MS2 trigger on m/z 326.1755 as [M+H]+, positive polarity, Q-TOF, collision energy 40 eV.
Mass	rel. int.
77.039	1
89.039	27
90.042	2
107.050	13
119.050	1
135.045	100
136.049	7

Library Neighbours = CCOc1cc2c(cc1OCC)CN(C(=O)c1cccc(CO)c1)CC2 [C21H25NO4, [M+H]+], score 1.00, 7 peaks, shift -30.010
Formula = C20H23NO3
Precursor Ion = C20H24NO3+
Diagnostic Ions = 107.050 = hydroxybenzyl
Rdbe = 10
Smiles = COc1ccc2c(c1)C(C)CN(C(=O)c1cccc(CO)c1)CC2
Name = [3-(8-methoxy-1-methyl-2,3,4,5-tetrahydro-1H-3-benzazepine-3-carbonyl)phenyl]methanol
